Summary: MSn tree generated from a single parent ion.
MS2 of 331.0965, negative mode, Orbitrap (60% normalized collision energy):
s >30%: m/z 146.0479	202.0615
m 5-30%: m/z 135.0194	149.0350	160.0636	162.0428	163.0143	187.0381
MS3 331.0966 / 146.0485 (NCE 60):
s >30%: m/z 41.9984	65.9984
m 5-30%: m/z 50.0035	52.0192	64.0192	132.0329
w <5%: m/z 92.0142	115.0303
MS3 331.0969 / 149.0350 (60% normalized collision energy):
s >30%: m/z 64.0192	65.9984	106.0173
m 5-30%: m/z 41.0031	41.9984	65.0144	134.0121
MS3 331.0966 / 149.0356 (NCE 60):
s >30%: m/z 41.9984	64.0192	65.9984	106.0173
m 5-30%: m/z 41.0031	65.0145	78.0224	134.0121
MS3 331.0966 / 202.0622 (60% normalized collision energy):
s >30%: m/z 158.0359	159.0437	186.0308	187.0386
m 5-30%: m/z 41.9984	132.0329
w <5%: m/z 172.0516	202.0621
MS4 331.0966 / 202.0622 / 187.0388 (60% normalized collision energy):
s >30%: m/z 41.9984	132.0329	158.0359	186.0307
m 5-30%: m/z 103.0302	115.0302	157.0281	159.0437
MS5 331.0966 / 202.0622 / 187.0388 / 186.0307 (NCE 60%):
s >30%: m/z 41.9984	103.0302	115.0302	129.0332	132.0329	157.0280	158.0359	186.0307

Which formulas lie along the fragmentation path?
C16H16ClN4O2-, minus C6H8ClN gives C10H8N3O2-, minus CH3 gives C9H5N3O2-, minus H gives C9H4N3O2-
1. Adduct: [M-H]-
2. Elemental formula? C16H17ClN4O2
3. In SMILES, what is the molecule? CN(Cc1cc(Cl)cn1C)C(=O)c1ccc2[nH]c(=O)n(C)c2c1
